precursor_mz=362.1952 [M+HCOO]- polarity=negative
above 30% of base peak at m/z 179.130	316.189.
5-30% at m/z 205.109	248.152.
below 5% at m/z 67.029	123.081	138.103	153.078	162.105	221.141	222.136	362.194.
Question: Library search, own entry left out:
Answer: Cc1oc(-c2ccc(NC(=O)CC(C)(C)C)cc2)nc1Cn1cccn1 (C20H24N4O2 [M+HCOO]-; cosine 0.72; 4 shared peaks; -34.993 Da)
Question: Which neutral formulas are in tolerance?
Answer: C17H26F3NO (+1.1 ppm), C15H23N7O (+1.9 ppm), C14H27F4NO2 (-2.5 ppm), C15H31N3S2 (+3.3 ppm), C17H32ClNS (+8.2 ppm); 15 CHNOPSFCl formulas within 10 ppm
Question: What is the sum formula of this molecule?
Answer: C15H23N7O
Question: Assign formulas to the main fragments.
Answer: 316.189 C15H22N7O-, 248.152 C12H18N5O-, 205.109 C10H13N4O-, 179.130 C9H15N4-, 67.029 C3H3N2-
Question: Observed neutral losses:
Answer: CH2O2 (formic acid from the adduct) to 316.189
Question: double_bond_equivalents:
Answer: 8
Question: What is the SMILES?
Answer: CC(C)c1nc2n(n1)CC(NC(=O)NCCn1cccn1)CC2
Question: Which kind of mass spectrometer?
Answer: Bruker timsTOF Pro 2
Question: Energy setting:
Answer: 20/40/60 eV combined
Question: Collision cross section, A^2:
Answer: 195.9
